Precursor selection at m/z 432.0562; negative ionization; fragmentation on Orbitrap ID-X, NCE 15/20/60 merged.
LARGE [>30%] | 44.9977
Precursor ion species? [M+HCOO]-. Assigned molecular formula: C19H14FNO5S. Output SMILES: O=C(c1cc(=O)c2ccccc2o1)N1CC(S(=O)(=O)c2ccc(F)cc2)C1.
